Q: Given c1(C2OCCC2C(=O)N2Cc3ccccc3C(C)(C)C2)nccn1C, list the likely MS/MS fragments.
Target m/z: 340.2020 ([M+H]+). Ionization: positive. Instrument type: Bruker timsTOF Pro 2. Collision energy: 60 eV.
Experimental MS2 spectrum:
[91.054, 78] (C7H7+)|[97.029, 19] (C5H5O2+)|[103.055, 13] (C8H7+)|[105.070, 56] (C8H9+)|[109.040, 25] (C5H5N2O+)|[111.056, 50] (C5H7N2O+)|[115.055, 43] (C9H7+)|[117.070, 100] (C9H9+)|[120.068, 17] (C7H8N2+)|[121.077, 21] (C7H9N2+)|[128.062, 18] (C10H8+)|[129.070, 26] (C10H9+)|[130.078, 58] (C10H10+)|[133.076, 39] (C8H9N2+)|[135.092, 16] (C8H11N2+)|[143.086, 24] (C11H11+)|[145.102, 78] (C11H13+)|[179.083, 25] (C9H11N2O2+)|[238.134, 13] (C15H16N3+)
Ion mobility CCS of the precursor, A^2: 182.7
